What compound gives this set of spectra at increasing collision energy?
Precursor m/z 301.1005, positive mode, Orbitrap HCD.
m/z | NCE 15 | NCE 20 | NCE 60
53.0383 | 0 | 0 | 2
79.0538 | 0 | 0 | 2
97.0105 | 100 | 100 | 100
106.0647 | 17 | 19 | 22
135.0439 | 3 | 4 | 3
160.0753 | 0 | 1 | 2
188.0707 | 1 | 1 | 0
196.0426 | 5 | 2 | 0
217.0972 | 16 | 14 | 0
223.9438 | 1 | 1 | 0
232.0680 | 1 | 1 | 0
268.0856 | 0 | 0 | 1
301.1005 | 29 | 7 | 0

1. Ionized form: [M+H]+
2. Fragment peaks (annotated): 217.0972 C12H13N2O2+; 106.0647 C7H8N+; 97.0105 C5H5S+
3. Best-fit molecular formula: C16H16N2O2S
4. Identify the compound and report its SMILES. O=C(NCc1cccs1)C1CC(=O)N(c2ccccc2)C1
5. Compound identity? 5-oxo-1-phenyl-N-(thiophen-2-ylmethyl)pyrrolidine-3-carboxamide
